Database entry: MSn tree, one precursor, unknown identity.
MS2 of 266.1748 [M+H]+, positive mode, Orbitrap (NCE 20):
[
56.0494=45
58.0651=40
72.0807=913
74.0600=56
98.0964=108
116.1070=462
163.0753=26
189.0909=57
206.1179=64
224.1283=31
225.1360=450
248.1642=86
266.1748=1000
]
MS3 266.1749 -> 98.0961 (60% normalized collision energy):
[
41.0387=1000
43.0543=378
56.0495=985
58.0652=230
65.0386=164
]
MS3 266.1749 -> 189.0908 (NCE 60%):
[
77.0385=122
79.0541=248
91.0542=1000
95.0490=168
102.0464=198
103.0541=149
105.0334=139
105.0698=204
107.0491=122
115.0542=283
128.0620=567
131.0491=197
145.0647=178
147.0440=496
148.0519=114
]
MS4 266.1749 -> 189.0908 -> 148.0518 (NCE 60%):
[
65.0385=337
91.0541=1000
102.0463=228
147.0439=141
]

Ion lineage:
C15H24NO3+ -(C9H12O3)-> C6H12N+
C15H24NO3+ -(C3H11NO)-> C12H13O2+ -(C3H5)-> C9H8O2+
- Neutral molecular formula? C15H23NO3
- Annotation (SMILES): c1cccc(OCC(O)CNC(C)C)c1OCC=C
- Compound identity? oxprenolol
